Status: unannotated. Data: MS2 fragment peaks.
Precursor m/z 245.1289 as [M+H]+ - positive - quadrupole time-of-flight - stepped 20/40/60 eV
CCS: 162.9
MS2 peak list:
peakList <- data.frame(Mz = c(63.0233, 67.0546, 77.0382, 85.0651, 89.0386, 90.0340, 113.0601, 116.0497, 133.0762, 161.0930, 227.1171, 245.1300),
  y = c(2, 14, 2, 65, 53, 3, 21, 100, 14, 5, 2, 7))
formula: C14H16N2O2
name: N-[(4-cyanophenyl)methyl]oxane-4-carboxamide
smiles: C1CC(C(=O)NCc2ccc(C#N)cc2)CCO1
